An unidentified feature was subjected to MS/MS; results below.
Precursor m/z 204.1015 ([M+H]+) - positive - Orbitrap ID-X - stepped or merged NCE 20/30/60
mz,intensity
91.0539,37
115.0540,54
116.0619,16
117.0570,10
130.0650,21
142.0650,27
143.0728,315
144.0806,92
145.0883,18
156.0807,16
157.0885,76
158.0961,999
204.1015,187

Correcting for [M+H]+, the parent compound comes out at 204.1015 - 1.0073 = 203.0942 Da.
Candidates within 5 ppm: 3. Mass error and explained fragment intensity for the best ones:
C12H13NO2 -2.0 ppm, 100%
C7H14ClN5 +2.2 ppm, 0%
C7H13F4NO +4.4 ppm, 0%
m/z 158.0961: C11H12N+ (C12H13NO2); unassigned (C7H14ClN5).
Fragments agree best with C12H13NO2, which has 7 rings plus double bonds and a -2.0 ppm error.
Explained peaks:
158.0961 C11H12N+, loss of formic acid (or H2O + CO) (CH2O2)
157.0885 C11H11N+, loss of CH3O2
144.0806 C10H10N+, loss of acetic acid (C2H4O2)
143.0728 C10H9N+, loss of C2H5O2
115.0540 C9H7+, loss of C3H7NO2
Our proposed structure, Cc1ccc2[nH]c(C)c(CC(=O)O)c2c1, matches the formula C12H13NO2.
